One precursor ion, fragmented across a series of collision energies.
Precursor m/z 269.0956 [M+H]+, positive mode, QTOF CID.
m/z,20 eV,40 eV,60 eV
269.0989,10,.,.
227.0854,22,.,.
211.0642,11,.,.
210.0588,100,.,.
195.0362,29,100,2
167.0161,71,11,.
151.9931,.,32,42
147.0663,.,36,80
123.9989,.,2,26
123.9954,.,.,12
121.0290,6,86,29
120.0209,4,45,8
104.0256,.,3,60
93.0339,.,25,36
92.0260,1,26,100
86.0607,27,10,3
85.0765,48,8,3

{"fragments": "227.0854 C10H15N2O2S+; 210.0588 C10H12NO2S+; 195.0362 C9H9NO2S+; 167.0161 C8H7O2S+; 151.9931 C7H4O2S+; 147.0663 C9H9NO+; 123.9989 C6H4OS+; 104.0256 C7H4O+", "formula": "C12H16N2O3S", "smiles": "CC(=O)NCCNC(=O)c1ccc(S(C)=O)cc1"}
